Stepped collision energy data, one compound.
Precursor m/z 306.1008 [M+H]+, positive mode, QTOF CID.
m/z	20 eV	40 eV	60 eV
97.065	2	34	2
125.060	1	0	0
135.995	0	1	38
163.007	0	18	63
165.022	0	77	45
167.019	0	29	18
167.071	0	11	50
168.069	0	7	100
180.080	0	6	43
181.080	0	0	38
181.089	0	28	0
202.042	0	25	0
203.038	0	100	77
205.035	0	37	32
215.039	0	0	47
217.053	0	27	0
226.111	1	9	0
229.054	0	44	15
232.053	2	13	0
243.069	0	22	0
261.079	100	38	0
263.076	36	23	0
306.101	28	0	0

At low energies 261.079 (C14H14ClN2O+) dominates the spectrum; 168.069 (C11H8N2+) does so at high energies.
Question: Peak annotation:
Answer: 261.079 C14H14ClN2O+; 243.069 C14H12ClN2+; 232.053 C13H11ClNO+; 229.054 C13H10ClN2+; 217.053 C12H10ClN2+; 215.039 C12H8ClN2+; 203.038 C11H8ClN2+; 202.042 C12H9ClN+
Question: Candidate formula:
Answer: C15H16ClN3O2
Question: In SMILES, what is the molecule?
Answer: N#Cc1ccc(Cl)cc1N1CC2COCCC2(C(N)=O)C1
